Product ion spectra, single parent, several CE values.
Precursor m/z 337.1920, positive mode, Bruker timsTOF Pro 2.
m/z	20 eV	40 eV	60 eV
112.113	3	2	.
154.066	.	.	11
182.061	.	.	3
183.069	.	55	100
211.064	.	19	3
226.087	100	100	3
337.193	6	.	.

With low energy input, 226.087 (C14H12NO2+) is the prominent product ion; with high energy input, 183.069 (C12H9NO+) is.
adduct: [M+H]+
formula: C21H24N2O2
smiles: COc1cccc(Nc2ccccc2C(=O)N2CCC(C3CC3)C2)c1
